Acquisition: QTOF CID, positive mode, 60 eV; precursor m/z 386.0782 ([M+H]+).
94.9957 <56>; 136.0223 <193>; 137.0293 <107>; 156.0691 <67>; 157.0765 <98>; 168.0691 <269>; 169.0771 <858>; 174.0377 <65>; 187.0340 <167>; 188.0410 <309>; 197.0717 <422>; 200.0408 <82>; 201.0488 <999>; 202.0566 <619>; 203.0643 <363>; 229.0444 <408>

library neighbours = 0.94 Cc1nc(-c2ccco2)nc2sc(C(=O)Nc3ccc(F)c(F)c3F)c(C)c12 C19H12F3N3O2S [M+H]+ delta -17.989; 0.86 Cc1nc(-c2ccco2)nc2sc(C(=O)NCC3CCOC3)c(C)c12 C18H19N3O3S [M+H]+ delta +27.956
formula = C19H13F2N3O2S
precursor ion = C19H14F2N3O2S+
fragments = 200.0408 C11H8N2S+
groups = amide; benzene ring; furan; thiophene; pyrimidine; aryl fluoride
smiles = Cc1nc(-c2ccco2)nc2sc(C(=O)Nc3ccc(F)cc3F)c(C)c12
